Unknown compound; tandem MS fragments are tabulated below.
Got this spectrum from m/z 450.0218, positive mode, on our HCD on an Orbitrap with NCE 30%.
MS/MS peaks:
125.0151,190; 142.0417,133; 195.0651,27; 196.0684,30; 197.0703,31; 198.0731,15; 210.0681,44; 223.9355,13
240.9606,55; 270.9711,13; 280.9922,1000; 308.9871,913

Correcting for [M+H]+, the parent compound comes out at 450.0218 - 1.0073 = 449.0145 Da.
The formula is C19H17BrClN3O3 (+0.8 ppm, RDBE 12).
Key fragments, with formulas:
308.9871 C12H10BrN2O3+, loss of C7H8ClN
280.9922 C11H10BrN2O2+, loss of C8H8ClNO
240.9606 C8H6BrN2O2+, loss of C11H12ClNO
210.0681 C11H13ClNO+, loss of C8H5BrN2O2
142.0417 C7H9ClN+, loss of C12H9BrN2O3
125.0151 C7H6Cl+, loss of C12H12BrN3O3; chlorobenzyl
Matched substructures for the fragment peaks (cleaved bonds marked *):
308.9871 *C(=O)CCCn1c(=O)[nH]c2ccc(Br)cc2c1=O
280.9922 *CCCn1c(=O)[nH]c2ccc(Br)cc2c1=O
240.9606 *n1c(=O)[nH]c2ccc(Br)cc2c1=O
210.0681 *CCCC(=O)NCc1cccc(Cl)c1
The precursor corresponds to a C19H17BrClN3O3 species with structure O=C(CCCn1c(=O)[nH]c2ccc(Br)cc2c1=O)NCc1cccc(Cl)c1.
